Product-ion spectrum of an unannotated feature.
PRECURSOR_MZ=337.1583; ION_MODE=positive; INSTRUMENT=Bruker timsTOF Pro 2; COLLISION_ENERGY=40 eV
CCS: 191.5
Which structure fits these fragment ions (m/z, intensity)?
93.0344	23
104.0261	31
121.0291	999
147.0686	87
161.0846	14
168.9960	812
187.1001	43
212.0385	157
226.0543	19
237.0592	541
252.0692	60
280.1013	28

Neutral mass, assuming [M+H]+: 337.1583 - 1.0073 = 336.1510 Da.
Formula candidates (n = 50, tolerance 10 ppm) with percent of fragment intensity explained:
C17H24N2O3S +0.8 ppm, 100%
C10H24N8OS2 -1.3 ppm, 100%
C17H22ClFN4 -2.0 ppm, 100%
C12H25ClN6OS +3.3 ppm, 100%
No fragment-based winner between C17H24N2O3S and C10H24N8OS2; C17H24N2O3S is assigned (+0.8 ppm, RDBE 7).
Here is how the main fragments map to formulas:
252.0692 C12H14NO3S+, loss of C5H11N
237.0592 C12H13O3S+, loss of C5H12N2
212.0385 C9H10NO3S+, loss of C8H15N
168.9960 C7H5O3S+, loss of C10H20N2
147.0686 C9H9NO+, loss of C8H16NO2S
Our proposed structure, CC1CNCCN1C(=O)c1ccc(S(=O)(=O)C2CCCC2)cc1, matches the formula C17H24N2O3S.
